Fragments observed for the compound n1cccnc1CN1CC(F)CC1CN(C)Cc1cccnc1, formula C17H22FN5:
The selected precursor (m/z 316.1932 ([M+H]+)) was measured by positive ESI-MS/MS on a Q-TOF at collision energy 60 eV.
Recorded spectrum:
[78.035, 5]
[79.030, 7]
[80.050, 59]
[81.045, 9]
[86.041, 9]
[92.050, 7]
[95.061, 8]
[100.056, 7]
[101.064, 16]
[107.061, 100]
[114.072, 14]
[118.053, 4]
[131.061, 7]
[145.077, 5]
[156.069, 4]
[157.076, 7]
[172.087, 10]
[174.103, 11]
